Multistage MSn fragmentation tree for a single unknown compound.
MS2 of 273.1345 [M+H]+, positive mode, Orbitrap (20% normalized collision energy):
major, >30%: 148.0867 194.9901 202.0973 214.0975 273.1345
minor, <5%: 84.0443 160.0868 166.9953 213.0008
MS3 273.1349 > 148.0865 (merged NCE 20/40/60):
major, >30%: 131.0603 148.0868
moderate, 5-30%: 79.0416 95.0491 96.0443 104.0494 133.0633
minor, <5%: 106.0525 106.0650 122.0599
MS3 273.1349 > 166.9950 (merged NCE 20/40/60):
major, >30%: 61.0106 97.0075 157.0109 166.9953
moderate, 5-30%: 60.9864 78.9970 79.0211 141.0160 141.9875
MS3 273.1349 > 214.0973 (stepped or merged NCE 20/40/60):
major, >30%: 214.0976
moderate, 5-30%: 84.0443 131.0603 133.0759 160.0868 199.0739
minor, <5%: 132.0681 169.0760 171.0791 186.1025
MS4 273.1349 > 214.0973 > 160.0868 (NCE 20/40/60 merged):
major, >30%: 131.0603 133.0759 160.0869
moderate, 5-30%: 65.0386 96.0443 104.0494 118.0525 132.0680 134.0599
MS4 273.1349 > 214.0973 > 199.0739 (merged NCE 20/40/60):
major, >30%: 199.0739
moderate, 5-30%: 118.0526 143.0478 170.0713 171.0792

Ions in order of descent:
C14H17N4O2+ -(C6H7NO2)-> C8H10N3+
C14H17N4O2+ -(C2H5NO)-> C12H12N3O+ -(C3H2O)-> C9H10N3+
C14H17N4O2+ -(C2H5NO)-> C12H12N3O+ -(CH3)-> C11H9N3O+
Formula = C14H16N4O2
Smiles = CCc1cccnc1-c1noc(C2CN(C(C)=O)C2)n1
